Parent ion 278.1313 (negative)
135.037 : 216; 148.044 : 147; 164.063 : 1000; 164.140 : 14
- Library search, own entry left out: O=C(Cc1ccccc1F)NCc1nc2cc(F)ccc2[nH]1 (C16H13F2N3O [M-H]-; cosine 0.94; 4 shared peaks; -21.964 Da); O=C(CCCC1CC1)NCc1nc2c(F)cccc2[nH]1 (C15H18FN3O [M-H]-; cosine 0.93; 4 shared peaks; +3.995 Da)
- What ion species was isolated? [M-H]-
- Theoretical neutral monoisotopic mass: 279.1383
- Based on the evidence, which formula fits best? C14H18FN3O2
- Major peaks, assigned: 164.063 C8H7FN3-, 148.044 C8H5FN2-, 135.037 C7H4FN2-
- Candidate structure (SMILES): COC(C)(C)CC(=O)NCc1nc2c(F)cccc2[nH]1
- Name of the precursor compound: N-[(4-fluoro-1H-1,3-benzodiazol-2-yl)methyl]-3-methoxy-3-methylbutanamide
- Instrument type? Bruker timsTOF Pro 2
- Energy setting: 40 eV
- CCS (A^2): 168.6
